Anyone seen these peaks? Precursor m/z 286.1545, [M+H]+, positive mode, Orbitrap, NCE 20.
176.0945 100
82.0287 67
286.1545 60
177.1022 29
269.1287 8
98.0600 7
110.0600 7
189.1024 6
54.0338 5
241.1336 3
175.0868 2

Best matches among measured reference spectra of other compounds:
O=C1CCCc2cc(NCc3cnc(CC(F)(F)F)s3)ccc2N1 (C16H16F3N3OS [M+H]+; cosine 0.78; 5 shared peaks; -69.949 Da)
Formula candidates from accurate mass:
C11H20ClN7 (+1.2 ppm), C16H19N3O2 (-1.8 ppm), C8H21ClFN7O (-2.8 ppm), C9H16FN9O (+3.6 ppm), C9H19N9S (-4.2 ppm); 9 CHNOPSFCl formulas within 5 ppm
Based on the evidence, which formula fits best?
C16H19N3O2
Note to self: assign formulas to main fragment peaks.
177.1022 C10H13N2O+; 176.0945 C10H12N2O+; 82.0287 C4H4NO+
Anyone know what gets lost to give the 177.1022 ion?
C6H7NO
Unsaturation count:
9
Deduced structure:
CCc1nocc1CNc1ccc2c(c1)CCCC(=O)N2
